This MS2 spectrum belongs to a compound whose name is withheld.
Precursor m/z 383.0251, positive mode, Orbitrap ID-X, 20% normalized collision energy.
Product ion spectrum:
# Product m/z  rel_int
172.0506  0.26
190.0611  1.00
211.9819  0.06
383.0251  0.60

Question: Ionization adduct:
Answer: [M+H]+
Question: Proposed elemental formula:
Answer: C16H11BrN6O
Question: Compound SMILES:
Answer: O=C(Nc1n[nH]c2cc(Br)ccc12)c1cc(-c2cccnc2)n[nH]1
